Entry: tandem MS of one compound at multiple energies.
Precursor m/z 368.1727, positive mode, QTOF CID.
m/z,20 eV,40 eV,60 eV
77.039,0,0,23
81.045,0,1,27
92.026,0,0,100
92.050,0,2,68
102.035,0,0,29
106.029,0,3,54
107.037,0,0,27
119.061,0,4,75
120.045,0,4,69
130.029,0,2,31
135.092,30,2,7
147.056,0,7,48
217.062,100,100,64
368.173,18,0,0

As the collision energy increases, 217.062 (C11H9N2O3+) gives way to 92.026 (C4H2N3+) as the dominant ion.
1. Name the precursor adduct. [M+H]+
2. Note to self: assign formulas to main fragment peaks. 217.062 C11H9N2O3+, 147.056 C8H7N2O+, 135.092 C8H11N2+, 130.029 C8H4NO+, 120.045 C7H6NO+, 119.061 C7H7N2+, 106.029 C6H4NO+, 102.035 C7H4N+
3. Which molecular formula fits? C19H21N5O3
4. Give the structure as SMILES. Cc1nc(COc2cccc(C(=O)N3CCCCC3c3cn[nH]c3)c2)no1
